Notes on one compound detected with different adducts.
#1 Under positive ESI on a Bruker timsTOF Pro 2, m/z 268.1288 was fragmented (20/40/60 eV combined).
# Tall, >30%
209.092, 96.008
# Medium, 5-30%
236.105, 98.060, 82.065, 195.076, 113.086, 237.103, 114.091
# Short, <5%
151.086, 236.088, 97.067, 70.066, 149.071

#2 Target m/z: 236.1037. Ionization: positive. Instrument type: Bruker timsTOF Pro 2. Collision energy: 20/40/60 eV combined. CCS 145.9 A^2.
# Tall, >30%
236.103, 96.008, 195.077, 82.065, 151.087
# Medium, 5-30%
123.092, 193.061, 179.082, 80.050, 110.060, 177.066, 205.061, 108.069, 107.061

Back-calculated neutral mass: 267.1215 from 268.1288 as [M+H]+, 267.1226 from 236.1037 as [M+H-CH3OH]+.
{"formula": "C12H17N3O4", "fragments": "from the [M+H]+ precursor, 236.105 C11H14N3O3+, 209.092 C10H13N2O3+, 98.060 C5H8NO+, 96.008 C4H2NO2+, 82.065 C5H8N+", "smiles": "C(=O)(NC)C1(COC)CCCN1C(=O)c1ccon1"}
